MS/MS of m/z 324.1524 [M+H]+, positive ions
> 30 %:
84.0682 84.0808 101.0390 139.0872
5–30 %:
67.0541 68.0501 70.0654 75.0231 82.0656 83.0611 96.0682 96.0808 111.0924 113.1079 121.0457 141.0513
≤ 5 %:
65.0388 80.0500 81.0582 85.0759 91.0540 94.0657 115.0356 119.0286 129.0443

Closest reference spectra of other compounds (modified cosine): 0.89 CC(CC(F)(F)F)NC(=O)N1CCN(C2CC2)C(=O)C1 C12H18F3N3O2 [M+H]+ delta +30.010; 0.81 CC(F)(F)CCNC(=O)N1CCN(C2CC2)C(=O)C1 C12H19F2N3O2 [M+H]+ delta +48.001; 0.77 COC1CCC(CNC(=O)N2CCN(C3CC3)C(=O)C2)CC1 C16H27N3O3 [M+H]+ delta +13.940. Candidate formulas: C16H19F2N3O2 (+1.8 ppm), C10H21F4N3O4 (-5.2 ppm), C15H21N3O5 (-9.3 ppm); 33 CHNOPSFCl formulas within 10 ppm. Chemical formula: C16H19F2N3O2. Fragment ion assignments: 141.0513 C8H7F2+; 101.0390 C8H5+; 96.0808 C6H10N+; 84.0808 C5H10N+; 84.0682 C4H8N2+; 83.0611 C4H7N2+; 82.0656 C5H8N+; 70.0654 C4H8N+. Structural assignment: O=C(NCCc1cccc(F)c1F)N1CCN(C2CC2)C(=O)C1. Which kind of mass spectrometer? Bruker timsTOF Pro 2. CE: 60 eV. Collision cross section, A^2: 166.1.
